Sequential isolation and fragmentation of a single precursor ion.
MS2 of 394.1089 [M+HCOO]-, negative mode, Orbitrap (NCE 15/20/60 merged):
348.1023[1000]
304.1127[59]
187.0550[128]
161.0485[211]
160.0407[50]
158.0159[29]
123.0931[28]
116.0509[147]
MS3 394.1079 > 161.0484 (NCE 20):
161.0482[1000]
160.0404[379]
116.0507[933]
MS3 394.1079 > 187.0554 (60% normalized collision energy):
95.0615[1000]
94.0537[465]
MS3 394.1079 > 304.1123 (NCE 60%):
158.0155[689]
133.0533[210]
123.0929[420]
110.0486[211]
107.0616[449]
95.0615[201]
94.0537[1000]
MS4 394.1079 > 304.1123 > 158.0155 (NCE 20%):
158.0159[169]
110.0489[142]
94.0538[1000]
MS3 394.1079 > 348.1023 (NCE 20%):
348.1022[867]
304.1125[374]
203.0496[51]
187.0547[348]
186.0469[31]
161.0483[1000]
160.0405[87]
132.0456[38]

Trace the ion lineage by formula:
C17H20N3O6S- -(C8H13N2O4S)-> C9H7NO2-
C17H20N3O6S- -(C2H2O4)-> C15H18N3O2S- -(C10H12N)-> C5H6N2O2S-
C17H20N3O6S- -(CH2O2)-> C16H18N3O4S-
{"formula": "C16H19N3O4S", "smiles": "CCn1nc(C)c(S(=O)(=O)N2CCc3cc(C(=O)O)ccc32)c1C"}
